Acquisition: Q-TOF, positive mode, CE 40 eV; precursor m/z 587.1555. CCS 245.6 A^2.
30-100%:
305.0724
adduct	[2M+Na]+
neutral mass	282.0827
formula	C16H14N2OS
fragments	305.0724 C16H14N2NaOS+
